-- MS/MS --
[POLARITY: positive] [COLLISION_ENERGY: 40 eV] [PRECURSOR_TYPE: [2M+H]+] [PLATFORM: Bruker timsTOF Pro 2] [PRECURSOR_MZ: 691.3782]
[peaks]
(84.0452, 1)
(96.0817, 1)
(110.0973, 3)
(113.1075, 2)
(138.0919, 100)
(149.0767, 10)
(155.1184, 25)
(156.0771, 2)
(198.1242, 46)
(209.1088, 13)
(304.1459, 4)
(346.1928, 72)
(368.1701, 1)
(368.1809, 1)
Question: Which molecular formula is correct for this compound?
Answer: C19H24FN3O2
Question: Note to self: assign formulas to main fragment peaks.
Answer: 346.1928 C19H25FN3O2+; 304.1459 C16H19FN3O2+; 209.1088 C11H14FN2O+; 198.1242 C9H16N3O2+; 155.1184 C8H15N2O+
Question: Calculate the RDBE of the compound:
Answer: 9
Question: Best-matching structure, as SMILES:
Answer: CC1CC1N1CC(NC(=O)NC2(c3cccc(F)c3)CCC2)CC1=O
